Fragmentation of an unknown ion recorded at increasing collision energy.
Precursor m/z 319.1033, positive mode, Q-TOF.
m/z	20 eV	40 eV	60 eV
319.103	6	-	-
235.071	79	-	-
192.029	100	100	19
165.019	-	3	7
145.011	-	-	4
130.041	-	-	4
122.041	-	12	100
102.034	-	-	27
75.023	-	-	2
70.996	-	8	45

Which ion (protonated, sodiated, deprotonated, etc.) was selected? [M+H]+. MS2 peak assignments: 235.071 C12H12FN2S+; 192.029 C10H7FNS+. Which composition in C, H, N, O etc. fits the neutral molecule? C15H15FN4OS. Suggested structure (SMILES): Fc1ccccc1-c1nc(CN(C)Cc2noc(C)n2)cs1.
